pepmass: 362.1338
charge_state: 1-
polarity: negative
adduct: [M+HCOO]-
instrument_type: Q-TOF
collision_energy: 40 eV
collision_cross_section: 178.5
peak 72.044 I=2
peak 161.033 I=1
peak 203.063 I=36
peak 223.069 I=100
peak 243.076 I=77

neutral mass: 317.1351
candidate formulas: C14H18F3N3O2 (+1.5 ppm), C13H23ClF3NO2 (-4.2 ppm), C17H17F2N3O (+5.1 ppm), C9H21F2N5O3S (+7.2 ppm); 40 CHNOPSFCl formulas within 10 ppm
formula: C14H18F3N3O2
fragments: 243.076 C11H10F3N2O-; 223.069 C11H9F2N2O-
rdbe: 6
name: 2-{3-hydroxy-1-[5-(trifluoromethyl)pyridin-2-yl]piperidin-3-yl}-N-methylacetamide
smiles: CNC(=O)CC1(O)CCCN(c2ccc(C(F)(F)F)cn2)C1
